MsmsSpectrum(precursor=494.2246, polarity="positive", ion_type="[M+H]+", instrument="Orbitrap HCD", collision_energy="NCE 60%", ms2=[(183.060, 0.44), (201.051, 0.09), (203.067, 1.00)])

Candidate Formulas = C28H29F2N3O3 (-0.8 ppm), C23H32F5N3OS (-2.6 ppm), C20H36N3O9P (-3.2 ppm); 122 CHNOPSFCl formulas within 5 ppm
Formula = C28H29F2N3O3
Fragments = 203.067 C13H9F2+, 201.051 C13H7F2+, 183.060 C13H8F+
Smiles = C(=O)(OC)C(Cc1ccccc1)NC(=O)N1CCN(C(c2ccc(F)cc2)c2ccc(F)cc2)CC1
